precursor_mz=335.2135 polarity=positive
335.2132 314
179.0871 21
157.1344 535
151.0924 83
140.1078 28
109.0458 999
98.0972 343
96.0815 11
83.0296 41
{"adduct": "[M+H]+", "neutral_mass": "334.2057", "candidate_formulas": "C12H27FN8S (-0.4 ppm), C19H27FN2O2 (+1.7 ppm), C9H25F3N8O2 (+2.9 ppm), C17H32FO3P (-3.3 ppm), C12H24F2N8O (+6.3 ppm); 21 CHNOPSFCl formulas within 10 ppm", "formula": "C19H27FN2O2", "diagnostic_ions": "109.0458 = fluorobenzyl", "groups": "amide, benzene ring, piperidine, aryl fluoride", "smiles": "CC(=O)NCC1CCN(C(=O)C(C)CCc2ccccc2F)CC1", "instrument": "Bruker timsTOF Pro 2", "collision_energy": "20/40/60 eV combined", "ccs": "176.0"}
